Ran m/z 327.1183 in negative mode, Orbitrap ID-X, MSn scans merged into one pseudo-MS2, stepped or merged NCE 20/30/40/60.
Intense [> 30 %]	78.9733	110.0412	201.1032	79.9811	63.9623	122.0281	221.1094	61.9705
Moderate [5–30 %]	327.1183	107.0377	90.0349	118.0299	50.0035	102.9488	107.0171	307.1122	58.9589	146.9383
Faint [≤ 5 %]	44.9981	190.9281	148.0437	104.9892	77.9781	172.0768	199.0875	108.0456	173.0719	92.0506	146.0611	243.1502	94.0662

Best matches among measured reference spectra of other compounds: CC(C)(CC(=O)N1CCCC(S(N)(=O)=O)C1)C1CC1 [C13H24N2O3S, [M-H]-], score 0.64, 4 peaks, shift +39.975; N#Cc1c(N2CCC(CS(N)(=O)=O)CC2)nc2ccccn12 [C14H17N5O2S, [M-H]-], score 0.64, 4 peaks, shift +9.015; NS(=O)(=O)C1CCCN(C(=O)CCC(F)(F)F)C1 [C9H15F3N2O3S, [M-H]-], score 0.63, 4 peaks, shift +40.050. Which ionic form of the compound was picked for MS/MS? [M-H]-. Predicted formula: C15H21FN2O3S. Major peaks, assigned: 221.1094 C12H14FN2O-, 201.1032 C12H13N2O-, 122.0281 C3H8NO2S-, 110.0412 C6H5FN-, 79.9811 H2NO2S-, 78.9733 HNO2S-, 63.9623 O2S-, 61.9705 NOS-. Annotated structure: CCCS(=O)(=O)N1CCC(C(=O)Nc2ccccc2F)CC1. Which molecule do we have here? N-(2-fluorophenyl)-1-(propylsulfonyl)-4-piperidinecarboxamide.
